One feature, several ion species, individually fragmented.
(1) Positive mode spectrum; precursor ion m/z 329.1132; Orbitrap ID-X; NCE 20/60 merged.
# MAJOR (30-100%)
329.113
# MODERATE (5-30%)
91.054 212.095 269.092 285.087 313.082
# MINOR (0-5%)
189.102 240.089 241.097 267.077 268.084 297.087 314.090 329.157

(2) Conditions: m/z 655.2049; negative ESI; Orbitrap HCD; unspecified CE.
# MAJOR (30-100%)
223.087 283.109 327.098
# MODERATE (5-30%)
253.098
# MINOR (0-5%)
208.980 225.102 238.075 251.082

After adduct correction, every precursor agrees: 328.1059 from 329.1132 as [M+H]+; 328.1061 from 655.2049 as [2M-H]-.
What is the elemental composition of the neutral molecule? C17H16N2O5. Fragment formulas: from the [M+H]+ precursor, 313.082 C16H13N2O5+; 285.087 C15H13N2O4+; 269.092 C15H13N2O3+; 268.084 C15H12N2O3+; 241.097 C14H13N2O2+. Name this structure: 8,9-dimethoxy-2,4-dimethyl-5-oxo-5,6-dihydrobenzo[c][2,7]naphthyridine-1-carboxylic acid. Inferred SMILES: COc1cc2nc(O)c3c(C)nc(C)c(C(=O)O)c3c2cc1OC.
